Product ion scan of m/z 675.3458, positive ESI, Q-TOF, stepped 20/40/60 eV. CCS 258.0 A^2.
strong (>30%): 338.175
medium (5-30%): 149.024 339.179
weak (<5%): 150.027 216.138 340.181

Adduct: [2M+H]+
Formula: C21H23NO3
Fragments: 338.175 C21H24NO3+, 149.024 C8H5O3+
Smiles: Cc1ccc(CC2CCCN(C(=O)c3ccc4c(c3)OCO4)C2)cc1
